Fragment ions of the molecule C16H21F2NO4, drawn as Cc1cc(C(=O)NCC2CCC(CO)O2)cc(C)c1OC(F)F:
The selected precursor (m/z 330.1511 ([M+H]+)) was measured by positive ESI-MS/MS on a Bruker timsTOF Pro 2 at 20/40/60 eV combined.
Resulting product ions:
{"mz_array": [199.0573, 330.1516, 149.0604, 123.0612, 121.0653, 77.0395, 103.0552, 91.0552],
 "intensity_array": [100, 42, 37, 9, 5, 5, 4, 3],
 "annotation": ["C10H9F2O2+", "C16H22F2NO4+", "", "", "C8H9O+", "", "", ""]}
